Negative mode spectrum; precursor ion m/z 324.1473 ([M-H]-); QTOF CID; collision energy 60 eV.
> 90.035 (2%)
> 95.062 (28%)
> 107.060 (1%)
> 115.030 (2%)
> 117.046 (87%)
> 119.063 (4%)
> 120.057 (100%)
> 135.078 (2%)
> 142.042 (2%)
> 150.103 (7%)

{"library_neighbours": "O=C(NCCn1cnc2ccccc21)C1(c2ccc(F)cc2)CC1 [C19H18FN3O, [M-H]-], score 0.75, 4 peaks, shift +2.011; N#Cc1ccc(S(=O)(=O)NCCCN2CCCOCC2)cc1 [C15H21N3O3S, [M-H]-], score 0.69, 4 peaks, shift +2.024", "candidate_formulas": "C17H19N5O2 (+2.2 ppm), C9H24ClN9S (-5.6 ppm), C14H23N5O2S (-8.2 ppm), C14H29ClNO3P (-8.6 ppm), C11H24ClN5O4 (+8.9 ppm); 31 CHNOPSFCl formulas within 10 ppm", "formula": "C17H19N5O2", "groups": "nitrile; urea; benzene ring; morpholine; pyrazole", "smiles": "Cc1n[nH]c(C)c1C1COCCN1C(=O)Nc1ccc(C#N)cc1"}
